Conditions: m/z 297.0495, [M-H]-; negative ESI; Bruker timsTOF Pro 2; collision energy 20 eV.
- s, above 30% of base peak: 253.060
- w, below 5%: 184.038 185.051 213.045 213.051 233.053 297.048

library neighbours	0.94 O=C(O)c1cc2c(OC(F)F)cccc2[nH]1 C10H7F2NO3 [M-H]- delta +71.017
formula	C13H9F3N2O3
fragments	253.060 C12H8F3N2O-, 213.045 C12H6FN2O-
groups	carboxylic acid; benzene ring; trifluoromethyl
smiles	Cc1cc(=O)c(C(=O)O)nn1-c1ccccc1C(F)(F)F
